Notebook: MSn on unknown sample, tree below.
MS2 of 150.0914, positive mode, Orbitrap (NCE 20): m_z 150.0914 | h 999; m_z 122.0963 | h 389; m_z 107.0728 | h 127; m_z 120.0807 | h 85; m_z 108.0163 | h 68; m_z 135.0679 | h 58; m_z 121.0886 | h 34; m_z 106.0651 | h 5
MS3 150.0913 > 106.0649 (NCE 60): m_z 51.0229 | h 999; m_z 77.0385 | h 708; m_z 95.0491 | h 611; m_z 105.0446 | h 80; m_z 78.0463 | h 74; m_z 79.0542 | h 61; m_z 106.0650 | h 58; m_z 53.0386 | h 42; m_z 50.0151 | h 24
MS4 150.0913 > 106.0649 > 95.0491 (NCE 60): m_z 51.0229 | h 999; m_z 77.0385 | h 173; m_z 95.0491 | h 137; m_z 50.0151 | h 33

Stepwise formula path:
C9H12NO+ -(C2H4O)-> C7H8N+
{"adduct": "[M+H]+", "formula": "C9H11NO", "smiles": "c1(C=O)ccc(N(C)C)cc1", "name": "4-(DIMETHYLAMINO)BENZALDEHYDE"}
